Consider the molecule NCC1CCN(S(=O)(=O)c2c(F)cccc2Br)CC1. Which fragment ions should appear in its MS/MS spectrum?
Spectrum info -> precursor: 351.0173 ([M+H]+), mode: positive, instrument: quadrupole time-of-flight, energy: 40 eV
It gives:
mz,intensity
96.082,25
97.090,39
172.940,41
188.936,44
200.947,14
236.902,100
265.928,14
333.991,49
CCS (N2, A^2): 165.8
